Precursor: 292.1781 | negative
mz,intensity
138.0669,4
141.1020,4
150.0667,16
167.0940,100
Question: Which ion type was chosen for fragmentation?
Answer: [M-H]-
Question: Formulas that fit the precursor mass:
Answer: C14H23N5O2 (+0.7 ppm), C14H31NOS2 (+2.3 ppm), C11H24FN5O3 (-3.2 ppm), C13H27NO6 (+5.2 ppm), C13H28ClN3O2 (-5.6 ppm); 9 CHNOPSFCl formulas within 10 ppm
Question: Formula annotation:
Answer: C14H23N5O2
Question: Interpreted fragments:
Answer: 167.0940 C7H11N4O-; 150.0667 C7H8N3O-; 138.0669 C6H8N3O-
Question: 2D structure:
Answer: C1CCCC(NC(=O)NCCC(=O)Nc2ccn(C)n2)C1
Question: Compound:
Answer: 3-[(cyclohexylcarbamoyl)amino]-N-(1-methyl-1H-pyrazol-3-yl)propanamide
Question: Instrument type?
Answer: Bruker timsTOF Pro 2
Question: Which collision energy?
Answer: 20 eV
Question: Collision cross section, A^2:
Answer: 172.7
